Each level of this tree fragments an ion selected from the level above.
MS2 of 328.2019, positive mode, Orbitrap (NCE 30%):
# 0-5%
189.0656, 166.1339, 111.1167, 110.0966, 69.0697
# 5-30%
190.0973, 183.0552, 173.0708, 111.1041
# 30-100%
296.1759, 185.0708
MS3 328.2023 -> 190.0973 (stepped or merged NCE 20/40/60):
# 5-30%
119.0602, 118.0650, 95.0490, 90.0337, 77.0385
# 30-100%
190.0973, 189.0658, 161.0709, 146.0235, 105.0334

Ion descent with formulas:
C19H26N3O2+ -(C9H14O)-> C10H12N3O+
Adduct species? [M+H]+. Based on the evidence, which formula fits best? C19H25N3O2. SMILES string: COCc1c(C(=O)N2CC(C)CC(C)C2)cnn1-c1ccccc1.
